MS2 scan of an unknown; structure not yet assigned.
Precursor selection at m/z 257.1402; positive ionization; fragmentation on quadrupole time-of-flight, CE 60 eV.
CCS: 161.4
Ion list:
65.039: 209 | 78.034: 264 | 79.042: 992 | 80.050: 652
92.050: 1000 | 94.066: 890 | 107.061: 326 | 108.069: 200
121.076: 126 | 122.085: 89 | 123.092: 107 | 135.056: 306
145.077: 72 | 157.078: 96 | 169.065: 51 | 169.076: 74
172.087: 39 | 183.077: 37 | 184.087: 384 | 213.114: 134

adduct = [M+H]+
formula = C14H16N4O
groups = amide; aniline nitrogen; pyridine
smiles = Cc1ccc(NC(=O)c2ccnc(N(C)C)c2)nc1
name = 2-(dimethylamino)-N-(5-methylpyridin-2-yl)pyridine-4-carboxamide
